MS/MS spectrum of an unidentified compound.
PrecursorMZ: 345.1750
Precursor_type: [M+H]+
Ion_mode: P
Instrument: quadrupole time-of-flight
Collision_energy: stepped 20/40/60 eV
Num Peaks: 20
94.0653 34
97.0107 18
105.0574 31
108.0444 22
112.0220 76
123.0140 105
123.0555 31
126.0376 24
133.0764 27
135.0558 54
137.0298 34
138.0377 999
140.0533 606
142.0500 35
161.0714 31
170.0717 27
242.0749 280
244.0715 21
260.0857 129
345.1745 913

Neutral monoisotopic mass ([M+H]+): 345.1750 - 1.0073 = 344.1677 Da
Filtering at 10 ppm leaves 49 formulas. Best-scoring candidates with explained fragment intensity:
C15H25FN4O2S -1.5 ppm, 81%
C18H24N4OS +1.9 ppm, 98%
C16H29N2O2PS -2.9 ppm, 81%
C11H21FN10S +6.3 ppm, 86%
Looks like C18H24N4OS is the answer: fragments fit, +1.9 ppm, RDBE 9.
Working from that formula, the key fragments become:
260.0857 C13H14N3OS+, loss of piperidine (C5H11N)
242.0749 C13H12N3S+, loss of C5H13NO
140.0533 C7H10NS+, loss of C11H15N3O
138.0377 C7H8NS+, loss of C11H17N3O
123.0140 C6H5NS+, loss of C12H20N3O
Assign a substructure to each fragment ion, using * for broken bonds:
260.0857 *C(=O)c1cccnc1NCCCc1nc(C)cs1
140.0533 *CCCc1nc(C)cs1
138.0377 *CCCc1nc(C)cs1
123.0140 *CCCc1nc(*)cs1
Identity: N-[3-(4-methyl-1,3-thiazol-2-yl)propyl]-3-(piperidine-1-carbonyl)pyridin-2-amine, C18H24N4OS, structure C(CNc1ncccc1C(=O)N1CCCCC1)Cc1nc(C)cs1.
